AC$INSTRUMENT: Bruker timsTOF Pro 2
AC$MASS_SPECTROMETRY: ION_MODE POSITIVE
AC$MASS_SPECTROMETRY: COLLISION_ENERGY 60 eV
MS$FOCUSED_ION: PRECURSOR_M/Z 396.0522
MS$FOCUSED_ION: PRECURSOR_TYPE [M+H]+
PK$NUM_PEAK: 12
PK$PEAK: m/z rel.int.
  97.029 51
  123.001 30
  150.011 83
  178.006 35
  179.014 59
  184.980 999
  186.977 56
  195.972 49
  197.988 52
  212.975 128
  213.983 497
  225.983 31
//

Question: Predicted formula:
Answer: C17H15Cl2N3O4
Question: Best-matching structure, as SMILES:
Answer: COC1(c2nnc(COc3cnc4c(Cl)c(Cl)ccc4c3)o2)CCOC1
